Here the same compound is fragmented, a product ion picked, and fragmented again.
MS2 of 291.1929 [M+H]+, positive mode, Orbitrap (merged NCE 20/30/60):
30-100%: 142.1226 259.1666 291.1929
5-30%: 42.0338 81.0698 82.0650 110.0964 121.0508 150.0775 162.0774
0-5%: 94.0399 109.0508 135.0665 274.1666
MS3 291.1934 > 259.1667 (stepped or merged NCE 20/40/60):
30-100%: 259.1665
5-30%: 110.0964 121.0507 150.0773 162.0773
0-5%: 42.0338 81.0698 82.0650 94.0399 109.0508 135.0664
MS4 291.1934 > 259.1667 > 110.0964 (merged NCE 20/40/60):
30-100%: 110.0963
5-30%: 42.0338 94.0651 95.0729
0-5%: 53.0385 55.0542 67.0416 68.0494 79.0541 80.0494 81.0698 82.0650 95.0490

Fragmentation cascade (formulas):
C14H23N6O+ -(CH4O)-> C13H19N6+ -(C6H7N5)-> C7H12N+
Which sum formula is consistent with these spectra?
C14H22N6O
SMILES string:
c12nnc(C)n1ccnc2NCC1(COC)CCNCC1
